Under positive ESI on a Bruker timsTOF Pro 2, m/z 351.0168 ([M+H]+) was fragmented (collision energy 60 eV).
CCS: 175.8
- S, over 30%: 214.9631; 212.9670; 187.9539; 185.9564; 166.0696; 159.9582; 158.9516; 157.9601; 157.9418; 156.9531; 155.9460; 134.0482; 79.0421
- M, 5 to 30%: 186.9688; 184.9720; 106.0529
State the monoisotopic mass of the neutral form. 350.0088. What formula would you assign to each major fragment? 166.0696 C9H12NS+, 157.9601 C5H5BrN+, 156.9531 C5H4BrN+, 134.0482 C7H6N2O+, 79.0421 C5H5N+. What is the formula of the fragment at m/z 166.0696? C9H12NS+. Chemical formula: C15H15BrN2OS. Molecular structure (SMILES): CCC1c2ccsc2CCN1C(=O)c1cncc(Br)c1.
